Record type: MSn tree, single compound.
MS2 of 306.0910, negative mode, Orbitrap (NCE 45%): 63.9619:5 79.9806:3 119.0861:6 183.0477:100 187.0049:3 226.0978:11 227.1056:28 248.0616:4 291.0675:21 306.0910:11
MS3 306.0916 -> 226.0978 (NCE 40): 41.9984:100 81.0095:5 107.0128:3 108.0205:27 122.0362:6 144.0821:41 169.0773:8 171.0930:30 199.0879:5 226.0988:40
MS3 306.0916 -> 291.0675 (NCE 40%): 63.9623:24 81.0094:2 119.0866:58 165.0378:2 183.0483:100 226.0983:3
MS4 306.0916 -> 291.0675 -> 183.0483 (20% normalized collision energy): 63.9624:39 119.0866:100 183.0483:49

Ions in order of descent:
C14H16N3O3S- -(CH3)-> C13H13N3O3S- -(C4H2N3O)-> C9H11O2S-
- State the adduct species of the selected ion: [M-H]-
- Formula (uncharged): C14H17N3O3S
- Connectivity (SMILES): COc1ncc(NS(=O)(=O)c2c(C)cc(C)cc2C)cn1
